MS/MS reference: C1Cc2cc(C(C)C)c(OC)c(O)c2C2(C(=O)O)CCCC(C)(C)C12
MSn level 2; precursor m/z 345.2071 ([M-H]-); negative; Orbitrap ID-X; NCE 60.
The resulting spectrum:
```text
mz 215.1066 abund 0.025 = C14H15O2-
mz 271.1690 abund 0.110 = C18H23O2-
mz 285.1849 abund 0.070 = C19H25O2-
mz 286.1925 abund 1.000 = C19H26O2-
```
